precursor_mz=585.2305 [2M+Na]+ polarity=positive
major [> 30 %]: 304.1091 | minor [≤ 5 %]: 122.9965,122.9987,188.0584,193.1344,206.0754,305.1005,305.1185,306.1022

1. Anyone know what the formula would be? C13H19N3O2S
2. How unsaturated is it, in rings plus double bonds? 6
3. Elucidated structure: Cc1nnc(C(=O)NCC2(CO)CC3(CCC3)C2)s1
4. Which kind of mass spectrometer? Bruker timsTOF Pro 2
5. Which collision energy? 60 eV
6. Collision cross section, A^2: 251.4
